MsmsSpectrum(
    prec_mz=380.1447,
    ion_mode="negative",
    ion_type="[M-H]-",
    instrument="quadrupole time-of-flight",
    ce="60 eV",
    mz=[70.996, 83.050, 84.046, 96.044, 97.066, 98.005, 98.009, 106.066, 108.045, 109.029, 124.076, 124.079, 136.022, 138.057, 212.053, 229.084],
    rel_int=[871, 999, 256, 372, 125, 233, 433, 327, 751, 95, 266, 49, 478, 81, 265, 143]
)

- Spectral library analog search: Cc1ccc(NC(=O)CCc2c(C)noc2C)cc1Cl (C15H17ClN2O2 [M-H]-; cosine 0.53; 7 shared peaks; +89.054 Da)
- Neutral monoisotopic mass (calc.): 381.1511
- Formula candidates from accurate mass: C21H23N3O2S (+2.3 ppm), C12H23N5O9 (+6.3 ppm), C13H21F6N3O3 (+8.6 ppm), C17H19N9S (+9.4 ppm); 91 CHNOPSFCl formulas within 10 ppm
- Which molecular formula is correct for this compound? C21H23N3O2S
- Identify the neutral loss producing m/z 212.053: C8H12N2O2
- What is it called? 3-(3,5-dimethyl-1,2-oxazol-4-yl)-N-(2-phenyl-4,5,6,7-tetrahydro-1,3-benzothiazol-7-yl)propanamide
- Identify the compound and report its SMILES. Cc1noc(C)c1CCC(=O)NC1CCCc2nc(-c3ccccc3)sc21
